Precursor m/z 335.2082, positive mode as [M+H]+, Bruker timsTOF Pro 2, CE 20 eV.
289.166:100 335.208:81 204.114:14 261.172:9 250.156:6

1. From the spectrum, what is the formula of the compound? C17H26N4O3
2. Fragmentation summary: 289.166 C15H21N4O2+; 261.172 C14H21N4O+; 250.156 C13H20N3O2+; 204.114 C11H14N3O+
3. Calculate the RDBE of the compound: 7
4. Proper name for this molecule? ethyl 2-{1-[(cyclopropylcarbamoyl)methyl]piperidin-4-yl}-4-methyl-1H-imidazole-5-carboxylate
5. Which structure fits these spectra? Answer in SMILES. CCOC(=O)c1[nH]c(C2CCN(CC(=O)NC3CC3)CC2)nc1C
